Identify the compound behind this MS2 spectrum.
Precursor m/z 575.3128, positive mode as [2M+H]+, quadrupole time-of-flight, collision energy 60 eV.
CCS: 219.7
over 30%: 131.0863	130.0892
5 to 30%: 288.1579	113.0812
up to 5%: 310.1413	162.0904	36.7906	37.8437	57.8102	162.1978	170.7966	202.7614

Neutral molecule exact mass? 287.1521. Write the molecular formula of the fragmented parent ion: C34H43N2O6+. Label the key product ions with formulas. 162.0904 C10H12NO+, 131.0863 C10H11+. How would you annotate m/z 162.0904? C10H12NO+. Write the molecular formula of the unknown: C17H21NO3. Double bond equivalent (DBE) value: 8. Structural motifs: carboxylic acid; amide; benzene ring; piperidine. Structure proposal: O=C(O)C1CCCN(C(=O)C2CCCc3ccccc32)C1. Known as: 1-(1,2,3,4-tetrahydronaphthalene-1-carbonyl)piperidine-3-carboxylic acid.
